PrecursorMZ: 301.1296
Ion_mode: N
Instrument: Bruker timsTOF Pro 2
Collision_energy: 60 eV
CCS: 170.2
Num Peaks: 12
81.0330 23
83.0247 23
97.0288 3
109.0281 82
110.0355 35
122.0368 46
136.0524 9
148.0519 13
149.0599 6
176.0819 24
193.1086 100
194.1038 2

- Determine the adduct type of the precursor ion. [M-H]-
- Assigned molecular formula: C15H18N4O3
- Any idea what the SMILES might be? O=C(Cc1ccoc1)NC1CCCN(c2ncc[nH]c2=O)C1
